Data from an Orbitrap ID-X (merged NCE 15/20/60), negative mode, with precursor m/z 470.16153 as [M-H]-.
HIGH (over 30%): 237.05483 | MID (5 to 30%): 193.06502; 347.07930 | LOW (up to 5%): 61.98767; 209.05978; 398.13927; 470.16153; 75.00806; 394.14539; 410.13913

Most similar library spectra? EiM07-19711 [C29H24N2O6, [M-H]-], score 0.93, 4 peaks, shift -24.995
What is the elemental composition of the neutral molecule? C28H25NO6
Structural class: Neoflavonoids
Translate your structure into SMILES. COC(=O)C(Cc1ccccc1)NC(=O)C(C)Oc1ccc2c(-c3ccccc3)cc(=O)oc2c1
What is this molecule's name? EiM07-19709
